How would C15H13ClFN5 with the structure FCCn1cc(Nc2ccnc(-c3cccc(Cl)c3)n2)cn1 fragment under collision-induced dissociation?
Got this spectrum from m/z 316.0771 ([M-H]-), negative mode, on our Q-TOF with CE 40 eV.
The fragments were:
major, >30% at m/z 269.0491.
moderate, 5-30% at m/z 157.0521	215.0256	242.0383	268.0400.
minor, <5% at m/z 228.0337	232.0760	233.0834	253.0276	268.0523	316.0780.
